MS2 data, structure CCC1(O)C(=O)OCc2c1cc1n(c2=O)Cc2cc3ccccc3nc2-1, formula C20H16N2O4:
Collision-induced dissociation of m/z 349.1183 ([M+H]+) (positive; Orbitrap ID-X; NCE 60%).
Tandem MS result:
Masse 220.0999, Int. 100 <C15H12N2+>; Masse 219.0922, Int. 89 <C15H11N2+>; Masse 248.0950, Int. 76 <C16H12N2O+>; Masse 249.1028, Int. 68 <C16H13N2O+>; Masse 168.0684, Int. 63; Masse 221.1079, Int. 55 <C15H13N2+>; Masse 57.0333, Int. 40 <C3H5O+>; Masse 246.0793, Int. 37 <C16H10N2O+>
